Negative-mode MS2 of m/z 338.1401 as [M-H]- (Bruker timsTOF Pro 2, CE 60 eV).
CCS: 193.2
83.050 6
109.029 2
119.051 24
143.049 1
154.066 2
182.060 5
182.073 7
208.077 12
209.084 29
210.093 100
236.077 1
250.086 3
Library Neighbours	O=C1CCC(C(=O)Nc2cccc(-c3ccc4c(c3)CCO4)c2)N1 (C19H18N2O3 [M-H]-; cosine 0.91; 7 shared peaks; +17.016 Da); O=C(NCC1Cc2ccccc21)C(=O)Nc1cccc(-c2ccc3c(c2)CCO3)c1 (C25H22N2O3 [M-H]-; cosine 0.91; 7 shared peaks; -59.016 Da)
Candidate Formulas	C20H21NO4 (+0.9 ppm), C10H22FN7O3S (-4.5 ppm), C18H18FN5O (-6.4 ppm), C15H27F2NOS2 (-8.4 ppm), C20H22ClN3 (-8.4 ppm); 47 CHNOPSFCl formulas within 10 ppm
Formula	C20H21NO4
Precursor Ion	C20H20NO4-
Rdbe	11
Smiles	CC(C)(CC(=O)Nc1cccc(-c2ccc3c(c2)CCO3)c1)C(=O)O
Name	3-{[3-(2,3-dihydro-1-benzofuran-5-yl)phenyl]carbamoyl}-2,2-dimethylpropanoic acid
